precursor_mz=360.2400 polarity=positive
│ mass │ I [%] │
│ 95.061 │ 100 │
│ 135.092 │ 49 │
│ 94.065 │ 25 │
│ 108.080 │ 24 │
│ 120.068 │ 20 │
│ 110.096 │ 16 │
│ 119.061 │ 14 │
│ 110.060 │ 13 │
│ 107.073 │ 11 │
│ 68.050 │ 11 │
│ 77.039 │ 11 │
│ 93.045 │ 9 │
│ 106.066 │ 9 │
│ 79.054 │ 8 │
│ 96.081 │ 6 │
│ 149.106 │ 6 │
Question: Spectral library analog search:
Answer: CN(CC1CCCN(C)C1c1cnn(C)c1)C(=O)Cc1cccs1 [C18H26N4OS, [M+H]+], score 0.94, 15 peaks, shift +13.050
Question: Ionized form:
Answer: [M+H]+
Question: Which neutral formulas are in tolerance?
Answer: C11H31ClFN9O (+0.9 ppm), C19H29N5O2 (+1.7 ppm), C14H30ClN9 (+4.0 ppm); 20 CHNOPSFCl formulas within 10 ppm
Question: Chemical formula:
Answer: C19H29N5O2
Question: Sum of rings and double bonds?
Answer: 8
Question: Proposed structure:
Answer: Cc1noc(C)c1CC(=O)N(C)CC1CCCN(C)C1c1cnn(C)c1
Question: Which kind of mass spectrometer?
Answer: Bruker timsTOF Pro 2
Question: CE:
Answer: 60 eV
Question: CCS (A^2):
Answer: 181.8
